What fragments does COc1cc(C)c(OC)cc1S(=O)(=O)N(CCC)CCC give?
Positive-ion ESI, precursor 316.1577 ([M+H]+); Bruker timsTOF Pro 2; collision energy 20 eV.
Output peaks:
abundant: 316.159 [C15H26NO4S+]; 215.038 [C9H11O4S+]; 167.071; 151.076 [C9H11O2+]; 123.081 [C8H11O+]; 100.113 [C6H14N+] | less abundant: 274.111 [C12H20NO4S+]; 121.066 [C8H9O+]; 91.055 [C7H7+]
